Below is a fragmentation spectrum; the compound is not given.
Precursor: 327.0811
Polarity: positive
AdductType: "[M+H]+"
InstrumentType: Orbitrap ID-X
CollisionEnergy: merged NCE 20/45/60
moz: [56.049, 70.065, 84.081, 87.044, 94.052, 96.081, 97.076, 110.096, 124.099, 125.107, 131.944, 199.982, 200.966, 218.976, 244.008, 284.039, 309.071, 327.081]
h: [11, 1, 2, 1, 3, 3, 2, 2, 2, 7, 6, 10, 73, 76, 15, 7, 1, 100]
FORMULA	C13H19BrN4O
SMILES	Cc1c(Br)c(C(=O)N2CCN3CCCC3C2)nn1C
